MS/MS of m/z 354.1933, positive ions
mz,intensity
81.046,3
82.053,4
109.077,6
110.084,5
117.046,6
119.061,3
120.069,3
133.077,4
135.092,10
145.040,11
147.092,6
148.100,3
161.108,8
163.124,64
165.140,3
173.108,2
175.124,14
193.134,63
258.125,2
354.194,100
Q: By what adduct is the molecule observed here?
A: [M+H]+
Q: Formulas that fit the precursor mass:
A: C19H23N5O2 (+2.4 ppm), C19H31NOS2 (+3.7 ppm), C14H21F2N9 (-7.9 ppm); 33 CHNOPSFCl formulas within 10 ppm
Q: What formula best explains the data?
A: C19H23N5O2
Q: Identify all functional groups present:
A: amide, pyridine, imidazole
Q: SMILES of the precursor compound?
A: CCn1ccnc1C(NC(=O)c1ccc2nccn2c1)C1CCOCC1
Q: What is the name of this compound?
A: N-[(1-ethyl-1H-imidazol-2-yl)(oxan-4-yl)methyl]imidazo[1,2-a]pyridine-6-carboxamide
Q: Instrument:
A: Bruker timsTOF Pro 2
Q: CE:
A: stepped 20/40/60 eV
Q: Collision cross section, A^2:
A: 191.9
